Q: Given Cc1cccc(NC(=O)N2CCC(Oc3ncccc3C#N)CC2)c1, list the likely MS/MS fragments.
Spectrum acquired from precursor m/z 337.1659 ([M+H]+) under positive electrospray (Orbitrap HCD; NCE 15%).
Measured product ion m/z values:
strong (>30%): 175.0867 217.1338
medium (5-30%): 84.0807 110.0600 337.1647
weak (<5%): 230.0927 146.0602
